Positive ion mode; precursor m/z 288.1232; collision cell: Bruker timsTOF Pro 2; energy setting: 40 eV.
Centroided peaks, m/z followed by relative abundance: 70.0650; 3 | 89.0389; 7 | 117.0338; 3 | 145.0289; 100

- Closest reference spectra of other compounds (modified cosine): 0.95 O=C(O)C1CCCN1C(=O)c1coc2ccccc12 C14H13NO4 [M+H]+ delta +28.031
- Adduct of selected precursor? [M+H]+
- Give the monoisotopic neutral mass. 287.1158
- Formulas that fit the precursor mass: C16H17NO4 (+0.6 ppm), C10H18N5O3P (+4.2 ppm), C9H22FN3O2S2 (+7.6 ppm); 30 CHNOPSFCl formulas within 10 ppm
- Formula: C16H17NO4
- Best-matching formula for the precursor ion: C16H18NO4+
- Label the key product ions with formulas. 145.0289 C9H5O2+, 117.0338 C8H5O+, 89.0389 C7H5+, 70.0650 C4H8N+
- Enter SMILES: CC(CN(C(=O)c1coc2ccccc12)C1CC1)C(=O)O
